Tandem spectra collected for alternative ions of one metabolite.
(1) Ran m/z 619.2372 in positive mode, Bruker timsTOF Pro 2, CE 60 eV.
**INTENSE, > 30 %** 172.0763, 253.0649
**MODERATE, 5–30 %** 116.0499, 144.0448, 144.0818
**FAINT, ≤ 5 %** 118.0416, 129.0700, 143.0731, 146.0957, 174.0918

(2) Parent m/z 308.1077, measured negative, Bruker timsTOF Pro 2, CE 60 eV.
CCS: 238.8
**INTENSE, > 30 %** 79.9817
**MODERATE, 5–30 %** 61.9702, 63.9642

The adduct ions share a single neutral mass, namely 309.1150 from 619.2372 as [2M+H]+, 309.1150 from 308.1077 as [M-H]-.
Elemental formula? C14H19N3O3S
Formula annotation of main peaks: from the [2M+H]+ precursor, 174.0918 C11H12NO+; 172.0763 C11H10NO+; 144.0818 C10H10N+; 144.0448 C9H6NO+; 116.0499 C8H6N+
Molecule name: N-cyclopropyl-4-{[cyclopropyl(sulfamoyl)amino]methyl}benzamide
Structure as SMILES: NS(=O)(=O)N(Cc1ccc(C(=O)NC2CC2)cc1)C1CC1
